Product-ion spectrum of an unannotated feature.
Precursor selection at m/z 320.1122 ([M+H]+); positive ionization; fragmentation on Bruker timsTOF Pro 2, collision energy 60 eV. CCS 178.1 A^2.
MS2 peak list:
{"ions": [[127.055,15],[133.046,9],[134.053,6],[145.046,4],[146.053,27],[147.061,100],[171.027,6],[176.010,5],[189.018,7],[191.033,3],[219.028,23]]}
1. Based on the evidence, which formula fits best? C17H18FNO2S
2. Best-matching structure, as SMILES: Cc1sc(C(=O)N2CCC(C)(O)C2)cc1-c1ccc(F)cc1
